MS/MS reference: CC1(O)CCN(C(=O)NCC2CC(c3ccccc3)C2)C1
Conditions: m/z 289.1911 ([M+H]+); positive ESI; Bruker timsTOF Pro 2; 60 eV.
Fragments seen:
#mz|norm. int.|label
65.039|35|C5H5+
67.042|28|C4H5N+
67.055|28|C5H7+
68.050|125|C4H6N+
69.058|57|C4H7N+
80.050|21|C5H6N+
82.066|265|C5H8N+
84.081|1000|C5H10N+
91.055|712|C7H7+
115.055|43|C9H7+
129.070|27|C10H9+
Ion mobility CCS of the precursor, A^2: 169.3
